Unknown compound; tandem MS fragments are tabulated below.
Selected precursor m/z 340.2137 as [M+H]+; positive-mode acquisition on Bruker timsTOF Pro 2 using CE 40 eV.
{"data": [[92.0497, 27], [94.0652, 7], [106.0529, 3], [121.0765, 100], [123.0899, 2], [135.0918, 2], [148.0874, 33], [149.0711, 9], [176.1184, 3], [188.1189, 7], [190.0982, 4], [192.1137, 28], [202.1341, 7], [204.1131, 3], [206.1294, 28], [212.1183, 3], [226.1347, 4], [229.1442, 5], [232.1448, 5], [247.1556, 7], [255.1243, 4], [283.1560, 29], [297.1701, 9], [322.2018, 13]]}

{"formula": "C19H25N5O", "groups": "amide; tertiary amine; pyridine; piperazine", "smiles": "CC1CN(Cc2cccnc2)CCN1C(=O)c1cc(N(C)C)ccn1"}
